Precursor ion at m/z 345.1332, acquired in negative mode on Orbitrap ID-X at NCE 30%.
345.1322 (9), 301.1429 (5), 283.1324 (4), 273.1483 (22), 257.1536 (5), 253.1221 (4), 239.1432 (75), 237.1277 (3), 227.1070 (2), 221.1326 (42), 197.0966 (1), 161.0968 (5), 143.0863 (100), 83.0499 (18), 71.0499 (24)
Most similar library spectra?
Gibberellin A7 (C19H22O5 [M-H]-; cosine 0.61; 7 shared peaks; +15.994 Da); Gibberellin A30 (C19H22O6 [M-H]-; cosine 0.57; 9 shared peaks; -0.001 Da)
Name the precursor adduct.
[M-H]-
Formulas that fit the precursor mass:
C9H24Cl2N8O2 (+1.6 ppm), C19H22O6 (-3.4 ppm), C10H24FN4O6P (-3.7 ppm); 36 CHNOPSFCl formulas within 5 ppm
Formula:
C19H22O6
Precursor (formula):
C19H21O6-
Identify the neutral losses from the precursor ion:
CO2 (carbon dioxide) to 301.1429
Compute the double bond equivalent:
9
Superclass/class:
Prenol lipids / Terpene lactones
Tentative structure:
C=C1CC23CC1(O)CCC2C1=CC2OC(=O)C(C)(C2O)C1C3C(=O)O
Common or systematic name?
Gibberellic Acid 3-Isolactone
